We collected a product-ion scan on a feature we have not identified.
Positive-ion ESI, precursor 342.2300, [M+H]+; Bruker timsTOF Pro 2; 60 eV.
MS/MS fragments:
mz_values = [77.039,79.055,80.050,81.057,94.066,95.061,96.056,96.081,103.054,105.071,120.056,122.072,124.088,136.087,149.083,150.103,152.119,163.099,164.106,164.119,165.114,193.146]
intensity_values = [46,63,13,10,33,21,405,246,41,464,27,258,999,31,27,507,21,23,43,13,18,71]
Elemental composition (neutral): C19H27N5O. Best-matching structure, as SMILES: CCn1cnnc1C1CCCN(CC(=O)NCc2ccc(C)cc2)C1. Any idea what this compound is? 2-[3-(4-ethyl-4H-1,2,4-triazol-3-yl)piperidin-1-yl]-N-[(4-methylphenyl)methyl]acetamide.
